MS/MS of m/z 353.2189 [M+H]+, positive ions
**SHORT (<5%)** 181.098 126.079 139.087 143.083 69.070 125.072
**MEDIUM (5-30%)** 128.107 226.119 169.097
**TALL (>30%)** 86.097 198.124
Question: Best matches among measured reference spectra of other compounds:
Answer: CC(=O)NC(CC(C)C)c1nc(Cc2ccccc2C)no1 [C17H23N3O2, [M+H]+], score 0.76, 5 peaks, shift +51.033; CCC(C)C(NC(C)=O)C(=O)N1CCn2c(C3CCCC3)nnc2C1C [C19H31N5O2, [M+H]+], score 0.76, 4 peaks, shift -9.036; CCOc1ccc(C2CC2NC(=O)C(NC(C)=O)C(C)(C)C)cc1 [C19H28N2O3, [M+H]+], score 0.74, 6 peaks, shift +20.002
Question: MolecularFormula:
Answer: C17H28N4O4
Question: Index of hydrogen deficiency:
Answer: 6
Question: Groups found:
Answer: amide
Question: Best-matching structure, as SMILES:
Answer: CC(=O)NC(C(=O)N1CC(OCc2nnc(C(C)C)o2)C1)C(C)(C)C
Question: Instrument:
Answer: Bruker timsTOF Pro 2
Question: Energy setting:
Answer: 40 eV
Question: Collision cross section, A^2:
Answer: 185.3
